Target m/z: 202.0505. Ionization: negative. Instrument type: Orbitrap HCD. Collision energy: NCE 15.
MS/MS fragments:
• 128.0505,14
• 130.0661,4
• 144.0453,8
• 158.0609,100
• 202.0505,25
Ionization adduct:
[M-H]-
Calc. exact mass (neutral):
203.0582
Precursor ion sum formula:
C11H8NO3-
Annotate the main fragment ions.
158.0609 C10H8NO-; 144.0453 C9H6NO-; 130.0661 C9H8N-; 128.0505 C9H6N-
What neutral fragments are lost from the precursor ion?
CO2 (carbon dioxide) to 158.0609
Neutral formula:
C11H9NO3
Rings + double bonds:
8
Putative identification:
Quininic acid
SMILES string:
COc1ccc2nccc(C(=O)O)c2c1
